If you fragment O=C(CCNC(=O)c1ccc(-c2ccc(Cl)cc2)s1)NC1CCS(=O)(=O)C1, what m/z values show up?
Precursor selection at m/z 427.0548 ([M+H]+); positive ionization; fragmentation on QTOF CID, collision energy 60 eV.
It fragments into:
220.983 : 1.00 (C11H6ClOS+)
149.016 : 0.97
192.988 : 0.14 (C10H6ClS+)
